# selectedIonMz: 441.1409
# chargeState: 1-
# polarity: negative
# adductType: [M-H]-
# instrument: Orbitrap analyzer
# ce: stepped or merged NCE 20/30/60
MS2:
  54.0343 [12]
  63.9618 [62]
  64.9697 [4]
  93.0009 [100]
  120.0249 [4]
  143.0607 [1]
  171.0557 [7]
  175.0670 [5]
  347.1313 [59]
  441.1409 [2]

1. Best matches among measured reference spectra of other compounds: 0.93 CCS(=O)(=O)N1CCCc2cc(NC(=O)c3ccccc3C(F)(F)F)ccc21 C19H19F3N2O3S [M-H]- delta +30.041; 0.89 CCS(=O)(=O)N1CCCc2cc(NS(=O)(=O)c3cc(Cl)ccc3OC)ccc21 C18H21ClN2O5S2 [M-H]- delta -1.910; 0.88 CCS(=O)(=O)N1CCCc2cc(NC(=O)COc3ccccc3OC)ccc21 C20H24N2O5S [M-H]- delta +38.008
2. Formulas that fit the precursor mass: C22H23FN4O3S (+1.6 ppm), C13H27Cl2F3N6O3 (+1.8 ppm), C18H29Cl2F5O2 (+3.8 ppm), C15H31F4N2O2PS2 (-4.3 ppm); 130 CHNOPSFCl formulas within 5 ppm
3. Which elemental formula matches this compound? C22H23FN4O3S
4. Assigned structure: CCS(=O)(=O)N1CCCc2cc(NC(=O)c3cc(-c4ccc(F)cc4)nn3C)ccc21
